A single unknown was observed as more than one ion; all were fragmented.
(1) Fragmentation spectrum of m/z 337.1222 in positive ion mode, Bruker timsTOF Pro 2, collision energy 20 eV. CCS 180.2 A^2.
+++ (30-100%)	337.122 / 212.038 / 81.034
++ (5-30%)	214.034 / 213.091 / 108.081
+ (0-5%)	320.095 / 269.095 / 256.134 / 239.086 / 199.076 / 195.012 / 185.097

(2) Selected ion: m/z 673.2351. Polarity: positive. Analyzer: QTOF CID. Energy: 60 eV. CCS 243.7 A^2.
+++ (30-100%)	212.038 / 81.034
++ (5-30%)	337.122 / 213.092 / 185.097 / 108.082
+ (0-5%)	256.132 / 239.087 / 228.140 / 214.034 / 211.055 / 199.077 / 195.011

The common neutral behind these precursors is 336.1149 from 337.1222 as [M+H]+; 336.1139 from 673.2351 as [2M+H]+.
Formula	C16H20N2O4S
Fragments	from the [M+H]+ precursor, 269.095 C12H17N2O3S+; 213.091 C14H13O2+; 212.038 C9H10NO3S+; 108.081 C7H10N+; 81.034 C5H5O+
Smiles	CCN(Cc1ccoc1)C(=O)c1cc(C)c(C)c(S(N)(=O)=O)c1
